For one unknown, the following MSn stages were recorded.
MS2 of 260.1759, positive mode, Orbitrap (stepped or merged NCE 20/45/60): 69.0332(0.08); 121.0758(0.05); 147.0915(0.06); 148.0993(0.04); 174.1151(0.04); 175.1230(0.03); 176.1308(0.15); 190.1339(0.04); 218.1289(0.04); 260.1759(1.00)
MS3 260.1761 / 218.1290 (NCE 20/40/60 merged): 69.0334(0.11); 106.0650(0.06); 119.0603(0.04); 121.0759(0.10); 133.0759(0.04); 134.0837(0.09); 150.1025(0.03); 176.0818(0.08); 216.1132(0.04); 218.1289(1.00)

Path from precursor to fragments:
C15H22N3O+, minus C3H6 gives C12H16N3O+
Adduct: [M+H]+
Formula: C15H21N3O
Smiles: Cc1cc(CNC(=O)C2CC2)cc(N2CCCC2)n1
